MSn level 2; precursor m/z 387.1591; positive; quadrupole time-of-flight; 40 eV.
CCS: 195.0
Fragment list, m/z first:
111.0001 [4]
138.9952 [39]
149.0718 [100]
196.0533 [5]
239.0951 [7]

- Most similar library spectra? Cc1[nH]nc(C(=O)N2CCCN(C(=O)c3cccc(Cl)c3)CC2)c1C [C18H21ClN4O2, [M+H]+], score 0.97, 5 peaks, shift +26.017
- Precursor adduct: [M+H]+
- Possible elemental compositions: C20H23ClN4O2 (+2.3 ppm), C10H24ClFN10OS (-2.5 ppm), C17H26F4O3S (-5.3 ppm), C15H23ClF4N4O (+5.6 ppm); 111 CHNOPSFCl formulas within 10 ppm
- What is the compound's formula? C20H23ClN4O2
- Main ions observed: 239.0951 C12H16ClN2O+, 149.0718 C8H9N2O+, 138.9952 C7H4ClO+
- RDB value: 11
- Substructures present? amide; benzene ring; pyrazole; aryl chloride
- Any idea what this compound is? 3-[4-(4-chlorobenzoyl)-1,4-diazepane-1-carbonyl]-4,5,6,7-tetrahydro-2H-indazole
- Candidate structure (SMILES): O=C(c1ccc(Cl)cc1)N1CCCN(C(=O)c2[nH]nc3c2CCCC3)CC1
